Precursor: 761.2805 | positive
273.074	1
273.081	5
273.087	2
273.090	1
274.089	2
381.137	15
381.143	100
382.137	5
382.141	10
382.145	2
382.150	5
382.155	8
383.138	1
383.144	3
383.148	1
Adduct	[2M+H]+
Formula	C19H19F3N2O3
Fragments	381.143 C19H20F3N2O3+
Instrument	Bruker timsTOF Pro 2
Collision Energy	20 eV
Ccs	260.9
